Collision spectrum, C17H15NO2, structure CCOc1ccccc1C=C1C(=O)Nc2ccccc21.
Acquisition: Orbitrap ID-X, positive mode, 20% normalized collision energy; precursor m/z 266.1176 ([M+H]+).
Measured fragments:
over 30%: [107.0491	160.0758	238.0866	266.1178]
5 to 30%: [132.0809	144.0809	172.0759	210.0917	220.0763]
up to 5%: [133.0649	141.0219	237.0789	238.1211	248.1070]
